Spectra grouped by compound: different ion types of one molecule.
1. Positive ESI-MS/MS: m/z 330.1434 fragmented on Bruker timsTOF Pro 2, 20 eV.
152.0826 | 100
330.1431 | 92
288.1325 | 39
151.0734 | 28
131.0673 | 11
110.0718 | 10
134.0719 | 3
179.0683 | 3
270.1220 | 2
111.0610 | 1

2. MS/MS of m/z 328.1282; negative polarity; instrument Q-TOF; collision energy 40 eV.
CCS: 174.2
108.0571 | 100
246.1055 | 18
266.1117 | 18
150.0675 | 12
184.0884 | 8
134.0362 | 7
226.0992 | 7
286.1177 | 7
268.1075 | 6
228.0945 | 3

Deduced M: 329.1361 from 330.1434 as [M+H]+; 329.1355 from 328.1282 as [M-H]-.
formula	C15H18F3N3O2
fragments	from the [M+H]+ precursor, 288.1325 C13H17F3N3O+; 151.0734 C7H10F3+; 131.0673 C7H9F2+; 110.0718 C5H8N3+
smiles	C(=O)(Nc1ncccc1NC(C)=O)C1CCCC(C(F)(F)F)C1
